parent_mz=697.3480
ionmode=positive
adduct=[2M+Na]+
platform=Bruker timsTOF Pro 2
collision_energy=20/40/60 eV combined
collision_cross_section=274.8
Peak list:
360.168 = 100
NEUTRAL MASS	337.1790
FORMULA	C20H23N3O2
PRECURSOR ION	C40H46N6NaO4+
FRAGMENTS	360.168 C20H23N3NaO2+
RDBE	11
